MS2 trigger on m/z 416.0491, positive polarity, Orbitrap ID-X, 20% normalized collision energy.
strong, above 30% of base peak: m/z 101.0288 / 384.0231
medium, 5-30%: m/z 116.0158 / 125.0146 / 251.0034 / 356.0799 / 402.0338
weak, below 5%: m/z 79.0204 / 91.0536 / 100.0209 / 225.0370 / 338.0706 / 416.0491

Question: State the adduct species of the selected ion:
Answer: [M+H]+
Question: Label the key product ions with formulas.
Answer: 384.0231 C15H15ClN3O3S2+, 356.0799 C15H19ClN3O3S+, 125.0146 C7H6Cl+, 116.0158 C4H6NOS+, 101.0288 C4H7NS+
Question: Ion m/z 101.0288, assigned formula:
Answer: C4H7NS+
Question: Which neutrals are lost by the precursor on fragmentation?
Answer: CH4O (methanol) to 384.0231
Question: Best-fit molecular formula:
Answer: C16H18ClN3O4S2
Question: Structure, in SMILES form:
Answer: COC(=O)c1cn(Cc2ccc(Cl)cc2)nc1S(=O)(=O)N1CCSCC1
